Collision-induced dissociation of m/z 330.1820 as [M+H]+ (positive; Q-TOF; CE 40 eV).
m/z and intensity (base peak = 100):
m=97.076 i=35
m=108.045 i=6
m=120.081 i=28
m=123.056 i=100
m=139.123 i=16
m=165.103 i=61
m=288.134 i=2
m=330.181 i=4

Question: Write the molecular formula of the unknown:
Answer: C18H23N3O3
Question: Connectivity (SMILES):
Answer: CCCn1nc(C)c(C(=O)Nc2ccc(C(C)C(=O)O)cc2)c1C
